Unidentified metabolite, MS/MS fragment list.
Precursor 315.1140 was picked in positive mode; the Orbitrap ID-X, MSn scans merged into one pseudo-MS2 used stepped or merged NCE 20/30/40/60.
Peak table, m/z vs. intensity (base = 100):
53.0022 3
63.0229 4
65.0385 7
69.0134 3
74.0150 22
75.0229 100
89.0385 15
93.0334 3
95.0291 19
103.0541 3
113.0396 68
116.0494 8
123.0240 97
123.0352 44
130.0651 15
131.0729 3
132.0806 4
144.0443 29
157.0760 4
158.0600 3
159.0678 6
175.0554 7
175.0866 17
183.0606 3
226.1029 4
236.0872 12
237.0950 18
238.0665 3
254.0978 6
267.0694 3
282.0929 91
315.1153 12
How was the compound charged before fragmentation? [M+H]+. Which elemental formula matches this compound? C17H15FN2O3. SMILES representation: Cn1cc(C=CC(=O)c2cccc(F)c2)cc1C=CC(=O)NO.
